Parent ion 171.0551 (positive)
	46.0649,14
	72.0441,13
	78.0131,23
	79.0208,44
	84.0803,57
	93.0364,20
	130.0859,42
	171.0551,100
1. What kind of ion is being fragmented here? [M+H-H2O]+
2. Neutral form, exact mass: 188.0586
3. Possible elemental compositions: C10H8N2O2 (-1.0 ppm), C7H12ClF3 (+2.3 ppm), C5H9ClN6 (+3.5 ppm)
4. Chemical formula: C10H8N2O2
5. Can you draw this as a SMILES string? O=C(O)c1ccnn1-c1ccccc1
6. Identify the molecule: 1-phenyl-1H-pyrazole-5-carboxylic acid
7. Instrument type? Orbitrap ID-X
8. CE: NCE 20%
